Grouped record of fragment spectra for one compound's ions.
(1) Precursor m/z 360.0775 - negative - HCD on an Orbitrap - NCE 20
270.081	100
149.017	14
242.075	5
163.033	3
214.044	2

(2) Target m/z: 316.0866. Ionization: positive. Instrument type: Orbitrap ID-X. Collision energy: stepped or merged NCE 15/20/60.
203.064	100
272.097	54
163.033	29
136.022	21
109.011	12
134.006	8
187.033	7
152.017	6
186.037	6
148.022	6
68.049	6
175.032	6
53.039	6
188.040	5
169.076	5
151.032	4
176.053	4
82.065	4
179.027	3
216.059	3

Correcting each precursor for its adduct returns 315.0793 from 360.0775 as [M+HCOO]-, 315.0793 from 316.0866 as [M+H]+.
Which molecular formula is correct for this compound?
C14H13N5O2S
Major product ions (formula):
from the [M+H]+ precursor, 272.097 C13H14N5S+, 203.064 C11H11N2S+, 163.033 C8H7N2S+, 136.022 C7H6NS+, 134.006 C7H4NS+
Annotation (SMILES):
O=C(O)c1cn(C2CCN(c3nc4ccccc4s3)C2)nn1
